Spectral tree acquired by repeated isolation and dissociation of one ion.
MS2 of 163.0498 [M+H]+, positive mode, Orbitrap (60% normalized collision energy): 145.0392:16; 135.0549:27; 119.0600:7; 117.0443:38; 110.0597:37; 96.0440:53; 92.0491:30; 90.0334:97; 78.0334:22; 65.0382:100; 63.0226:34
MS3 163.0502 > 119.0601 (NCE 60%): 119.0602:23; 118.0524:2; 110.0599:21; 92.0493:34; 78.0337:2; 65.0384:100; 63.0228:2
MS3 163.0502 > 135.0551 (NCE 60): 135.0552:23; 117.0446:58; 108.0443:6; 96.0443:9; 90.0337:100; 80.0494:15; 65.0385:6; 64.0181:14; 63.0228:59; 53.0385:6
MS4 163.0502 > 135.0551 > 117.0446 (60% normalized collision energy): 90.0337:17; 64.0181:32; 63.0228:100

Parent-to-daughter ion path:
C8H7N2O2+ -(CO2)-> C7H7N2+
C8H7N2O2+ -(CO)-> C7H7N2O+ -(H2O)-> C7H5N2+
Formula:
C8H6N2O2
Translate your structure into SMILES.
O=C(O)c1cnn2ccccc12
Common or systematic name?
Pyrazolo[1,5-a]pyridine-3-carboxylic acid
